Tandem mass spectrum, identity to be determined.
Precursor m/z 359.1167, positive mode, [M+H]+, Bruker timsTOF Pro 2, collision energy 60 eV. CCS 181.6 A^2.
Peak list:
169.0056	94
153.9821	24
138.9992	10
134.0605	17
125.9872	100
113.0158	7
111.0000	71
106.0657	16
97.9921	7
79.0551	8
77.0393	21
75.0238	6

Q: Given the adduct [M+H]+, what is the neutral mass? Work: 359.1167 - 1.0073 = 358.1094 Da.
105 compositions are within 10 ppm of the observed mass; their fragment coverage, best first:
C15H20FN2O5P +0.1 ppm, 100%
C12H19ClN8OS +0.9 ppm, 100%
C11H19N8O2PS +1.4 ppm, 100%
C14H16F2N4O5 +1.5 ppm, 100%
C19H19ClN2O3 +2.8 ppm, 97%
C19H19ClN2O3 and C14H16F2N4O5 explain the fragments about equally well. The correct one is C19H19ClN2O3 (+2.8 ppm, RDBE 11).
Assigned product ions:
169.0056 C8H6ClO2+, loss of C11H14N2O
153.9821 C7H3ClO2+, loss of C12H17N2O
125.9872 C6H3ClO+, loss of C13H17N2O2
111.0000 C6H4Cl+, loss of C13H16N2O3
77.0393 C6H5+, loss of C13H15ClN2O3; phenyl
Structural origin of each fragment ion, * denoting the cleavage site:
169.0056 *C(=O)c1ccc(Cl)cc1OC
153.9821 *Oc1cc(Cl)ccc1C(*)=O
125.9872 *Oc1cc(Cl)ccc1*
111.0000 *c1ccc(Cl)cc1*
The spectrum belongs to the C19H19ClN2O3 compound COc1cc(Cl)ccc1C(=O)N(Cc1cccc(C(N)=O)c1)C1CC1.
